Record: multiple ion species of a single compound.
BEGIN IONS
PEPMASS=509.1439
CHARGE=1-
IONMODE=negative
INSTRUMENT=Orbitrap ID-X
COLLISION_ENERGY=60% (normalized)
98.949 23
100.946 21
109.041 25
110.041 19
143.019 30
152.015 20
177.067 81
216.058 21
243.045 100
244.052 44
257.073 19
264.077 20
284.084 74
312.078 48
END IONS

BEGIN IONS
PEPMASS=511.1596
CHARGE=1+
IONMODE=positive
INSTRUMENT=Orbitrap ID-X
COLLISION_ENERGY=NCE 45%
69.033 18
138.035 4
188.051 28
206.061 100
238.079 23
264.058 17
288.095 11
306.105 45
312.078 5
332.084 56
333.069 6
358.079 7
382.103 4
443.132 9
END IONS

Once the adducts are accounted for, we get 510.1512 from 509.1439 as [M-H]-; 510.1523 from 511.1596 as [M+H]+.
Formula	C26H21F3N4O4
Fragments	from the [M-H]- precursor, 284.084 C15H11FN3O2-, 244.052 C12H7FN3O2-, 216.058 C11H7FN3O-, 177.067 C9H9N2O2-, 109.041 C5H5N2O-
Smiles	O=C(Nc1cc(Oc2cc(F)c(NC(=O)C3(C(=O)Nc4ccc(F)cc4)CC3)cc2F)ccn1)C1CC1
Name	Altiratinib
